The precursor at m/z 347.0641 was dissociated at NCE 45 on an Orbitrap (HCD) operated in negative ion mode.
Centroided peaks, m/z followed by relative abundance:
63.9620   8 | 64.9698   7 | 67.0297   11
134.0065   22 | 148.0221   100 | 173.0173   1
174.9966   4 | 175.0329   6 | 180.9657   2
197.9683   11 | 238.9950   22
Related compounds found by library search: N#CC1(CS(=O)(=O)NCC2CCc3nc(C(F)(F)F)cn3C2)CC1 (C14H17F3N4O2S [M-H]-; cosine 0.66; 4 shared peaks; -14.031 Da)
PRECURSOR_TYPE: [M-H]-
What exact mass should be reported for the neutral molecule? 348.0715
Formula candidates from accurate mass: C15H16N4O2S2 (-0.3 ppm), C21H14FO2P (-0.5 ppm), C9H14Cl2N10O (-4.4 ppm); 61 CHNOPSFCl formulas within 5 ppm
Identify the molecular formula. C15H16N4O2S2
Elemental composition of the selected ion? C15H15N4O2S2-
Top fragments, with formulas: 238.9950 C9H7N2O2S2-; 197.9683 C7H4NO2S2-; 134.0065 C7H4NS-; 67.0297 C3H3N2-; 63.9620 O2S-
How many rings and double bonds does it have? 10
Notes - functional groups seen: sulfonamide; pyridine; thiophene; pyrazole
Translate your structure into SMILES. O=S(=O)(NC1CC(Cn2cccn2)C1)c1cnc2ccsc2c1
